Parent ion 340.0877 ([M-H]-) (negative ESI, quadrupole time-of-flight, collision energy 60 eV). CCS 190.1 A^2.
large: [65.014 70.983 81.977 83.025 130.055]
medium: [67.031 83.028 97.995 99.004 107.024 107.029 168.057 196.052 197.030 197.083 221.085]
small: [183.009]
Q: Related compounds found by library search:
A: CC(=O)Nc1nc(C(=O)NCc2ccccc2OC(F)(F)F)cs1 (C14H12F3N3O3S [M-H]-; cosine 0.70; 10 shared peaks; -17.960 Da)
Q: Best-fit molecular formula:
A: C16H15N5O2S
Q: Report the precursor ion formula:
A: C16H14N5O2S-
Q: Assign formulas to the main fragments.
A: 97.995 C3H2N2S-; 81.977 C3NS-; 67.031 C3H3N2-; 65.014 C3HN2-
Q: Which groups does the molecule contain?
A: amide, benzene ring, imidazole, thiazole
Q: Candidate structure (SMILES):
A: CC(=O)Nc1nc(C(=O)Nc2cccc(Cn3ccnc3)c2)cs1
